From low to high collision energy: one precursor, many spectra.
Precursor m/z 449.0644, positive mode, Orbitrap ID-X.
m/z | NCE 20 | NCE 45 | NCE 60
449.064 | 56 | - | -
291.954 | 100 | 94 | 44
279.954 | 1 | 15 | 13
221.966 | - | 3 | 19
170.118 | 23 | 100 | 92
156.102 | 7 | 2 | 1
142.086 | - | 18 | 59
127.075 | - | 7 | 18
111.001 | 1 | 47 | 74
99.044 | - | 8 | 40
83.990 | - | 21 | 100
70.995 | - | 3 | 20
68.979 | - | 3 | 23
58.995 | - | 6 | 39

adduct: [M+H]+
fragments: 291.954 C11H7BrN3S+; 279.954 C10H7BrN3S+; 170.118 C9H16NO2+; 142.086 C7H12NO2+; 127.075 C7H11O2+; 99.044 C5H7O2+
formula: C19H21BrN4O2S
smiles: CCOC(=O)C1CCCN(Cc2cn3c(-c4ccc(Br)cc4)nnc3s2)C1
